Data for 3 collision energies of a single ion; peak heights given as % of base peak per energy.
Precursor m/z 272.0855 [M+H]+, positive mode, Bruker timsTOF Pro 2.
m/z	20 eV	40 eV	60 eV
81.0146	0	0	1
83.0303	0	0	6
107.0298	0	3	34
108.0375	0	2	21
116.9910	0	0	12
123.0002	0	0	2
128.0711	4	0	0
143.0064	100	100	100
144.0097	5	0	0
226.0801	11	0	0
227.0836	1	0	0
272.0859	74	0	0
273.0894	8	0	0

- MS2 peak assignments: 226.0801 C12H14ClFN+, 143.0064 C7H5ClF+, 108.0375 C7H5F+, 107.0298 C7H4F+
- Best-fit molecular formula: C13H15ClFNO2
- What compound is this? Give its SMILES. O=C(O)C1CCCCN1Cc1ccc(Cl)cc1F
